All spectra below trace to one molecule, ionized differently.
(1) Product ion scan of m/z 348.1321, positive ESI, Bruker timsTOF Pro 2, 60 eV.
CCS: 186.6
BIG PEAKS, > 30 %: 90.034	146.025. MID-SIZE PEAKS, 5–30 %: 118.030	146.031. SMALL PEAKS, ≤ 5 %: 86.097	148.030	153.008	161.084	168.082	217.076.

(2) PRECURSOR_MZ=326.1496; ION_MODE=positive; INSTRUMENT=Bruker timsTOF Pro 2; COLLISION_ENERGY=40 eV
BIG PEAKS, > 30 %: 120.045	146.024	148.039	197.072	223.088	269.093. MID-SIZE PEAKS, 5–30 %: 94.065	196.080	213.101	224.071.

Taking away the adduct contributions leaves 325.1429 from 348.1321 as [M+Na]+; 325.1423 from 326.1496 as [M+H]+.
Formula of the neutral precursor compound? C18H19N3O3. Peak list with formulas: from the [M+H]+ precursor, 269.093 C15H13N2O3+; 197.072 C12H9N2O+; 148.039 C8H6NO2+; 146.024 C8H4NO2+; 120.045 C7H6NO+. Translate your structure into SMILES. O=C(NC1CC1)c1ccccc1NC(=O)c1noc2c1CCCC2.
